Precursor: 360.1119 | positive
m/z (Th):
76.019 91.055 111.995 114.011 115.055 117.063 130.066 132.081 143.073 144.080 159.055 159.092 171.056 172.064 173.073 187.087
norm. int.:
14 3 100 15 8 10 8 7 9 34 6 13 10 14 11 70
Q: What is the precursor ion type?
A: [M+H]+
Q: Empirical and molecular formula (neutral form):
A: C18H18ClN3O3
Q: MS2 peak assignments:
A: 187.087 C11H11N2O+, 171.056 C10H7N2O+, 159.092 C10H11N2+, 144.080 C10H10N+, 143.073 C10H9N+, 114.011 C5H5ClN+, 111.995 C5H3ClN+, 76.019 C5H2N+
Q: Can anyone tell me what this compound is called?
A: 4-chloro-N-[1-(2-methoxyacetyl)-1,2,3,4-tetrahydroquinolin-7-yl]pyridine-2-carboxamide
Q: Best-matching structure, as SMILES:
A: COCC(=O)N1CCCc2ccc(NC(=O)c3cc(Cl)ccn3)cc21
Q: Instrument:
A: Bruker timsTOF Pro 2
Q: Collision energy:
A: 60 eV
Q: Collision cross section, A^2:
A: 186.9
